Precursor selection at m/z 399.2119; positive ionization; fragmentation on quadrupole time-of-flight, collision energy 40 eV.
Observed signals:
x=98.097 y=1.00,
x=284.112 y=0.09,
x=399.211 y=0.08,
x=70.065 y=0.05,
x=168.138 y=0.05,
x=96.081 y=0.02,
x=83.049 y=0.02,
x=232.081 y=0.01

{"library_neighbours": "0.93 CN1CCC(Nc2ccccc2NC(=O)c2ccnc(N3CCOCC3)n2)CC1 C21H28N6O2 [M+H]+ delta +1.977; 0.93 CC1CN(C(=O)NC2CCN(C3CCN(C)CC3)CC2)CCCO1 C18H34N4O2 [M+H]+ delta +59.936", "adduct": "[M+H]+", "candidate_formulas": "C18H25F3N6O (+1.1 ppm), C18H36FO4PS (-2.4 ppm), C22H32ClFO3 (+5.6 ppm), C18H35ClO7 (-6.3 ppm), C16H27FN8OS (+8.5 ppm); 79 CHNOPSFCl formulas within 10 ppm", "formula": "C18H25F3N6O", "fragments": "284.112 C12H13F3N5+, 168.138 C10H18NO+, 98.097 C6H12N+, 70.065 C4H8N+", "rdbe": "8", "smiles": "Cc1c(NC2CCN(CC3CCOC3)CC2)nn2c(C(F)(F)F)nnc2c1C"}
